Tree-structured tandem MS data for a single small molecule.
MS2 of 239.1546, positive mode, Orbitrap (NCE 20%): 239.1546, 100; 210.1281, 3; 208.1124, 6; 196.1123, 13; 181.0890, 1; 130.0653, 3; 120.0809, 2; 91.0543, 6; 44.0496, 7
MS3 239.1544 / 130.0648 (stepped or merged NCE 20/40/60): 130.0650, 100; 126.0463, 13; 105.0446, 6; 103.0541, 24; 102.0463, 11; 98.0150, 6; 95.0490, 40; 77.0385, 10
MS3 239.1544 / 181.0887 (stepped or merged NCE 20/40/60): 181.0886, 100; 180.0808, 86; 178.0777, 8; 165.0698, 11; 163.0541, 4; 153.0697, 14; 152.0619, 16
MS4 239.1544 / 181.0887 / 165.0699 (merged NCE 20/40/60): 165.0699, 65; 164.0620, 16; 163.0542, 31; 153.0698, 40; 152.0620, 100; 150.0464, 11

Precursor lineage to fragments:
C16H19N2+, minus C7H11N gives C9H8N+
C16H19N2+, minus C3H8N gives C13H11N+, minus H2N gives C13H9+
1. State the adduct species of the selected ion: [M+H]+
2. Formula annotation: C16H18N2
3. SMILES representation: CN1Cc2c(N)cccc2C(c2ccccc2)C1
4. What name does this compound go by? Nomifensine
